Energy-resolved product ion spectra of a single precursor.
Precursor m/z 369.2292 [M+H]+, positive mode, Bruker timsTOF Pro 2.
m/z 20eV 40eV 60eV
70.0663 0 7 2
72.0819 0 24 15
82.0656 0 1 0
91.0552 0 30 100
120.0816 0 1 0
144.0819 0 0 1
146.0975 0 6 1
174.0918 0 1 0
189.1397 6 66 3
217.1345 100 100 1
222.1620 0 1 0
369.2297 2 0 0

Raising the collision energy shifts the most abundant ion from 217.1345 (C13H17N2O+) to 91.0552 (C7H7+).
{"fragments": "217.1345 C13H17N2O+; 189.1397 C12H17N2+; 91.0552 C7H7+; 72.0819 C4H10N+", "formula": "C21H28N4O2", "smiles": "CN(Cc1noc(C2CCCCC2)n1)C1CCN(Cc2ccccc2)C1=O"}
